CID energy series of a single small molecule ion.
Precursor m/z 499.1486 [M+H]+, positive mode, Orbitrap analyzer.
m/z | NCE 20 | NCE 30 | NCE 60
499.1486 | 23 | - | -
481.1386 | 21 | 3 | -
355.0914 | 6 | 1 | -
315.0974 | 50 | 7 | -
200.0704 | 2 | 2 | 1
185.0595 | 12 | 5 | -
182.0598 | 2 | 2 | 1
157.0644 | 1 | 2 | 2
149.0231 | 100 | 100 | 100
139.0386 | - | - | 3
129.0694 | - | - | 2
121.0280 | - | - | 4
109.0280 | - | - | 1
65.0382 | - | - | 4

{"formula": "C28H22N2O7", "smiles": "COc1cc(C=NNC(=O)COc2cccc3ccccc23)ccc1OC(=O)c1ccc2c(c1)OCO2"}
